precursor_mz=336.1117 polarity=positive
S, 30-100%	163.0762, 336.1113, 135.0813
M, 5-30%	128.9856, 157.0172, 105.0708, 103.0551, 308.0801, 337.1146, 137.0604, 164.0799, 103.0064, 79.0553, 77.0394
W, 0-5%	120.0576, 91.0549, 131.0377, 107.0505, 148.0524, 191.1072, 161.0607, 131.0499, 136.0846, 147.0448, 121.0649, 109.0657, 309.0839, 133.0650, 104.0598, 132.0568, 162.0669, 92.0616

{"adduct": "[M+H]+", "candidate_formulas": "C16H18ClN3O3 (+2.3 ppm), C15H23Cl2NO3 (-3.2 ppm), C11H18FN5O4S (-5.8 ppm), C9H12F3N9O2 (-6.5 ppm), C12H22N3O4PS (-7.3 ppm); 74 CHNOPSFCl formulas within 10 ppm", "formula": "C16H18ClN3O3", "smiles": "CCn1ncc(Cl)c1C(=O)NC1COc2cc(OC)ccc2C1", "instrument": "Bruker timsTOF Pro 2", "collision_energy": "stepped 20/40/60 eV", "ccs": "180.0"}
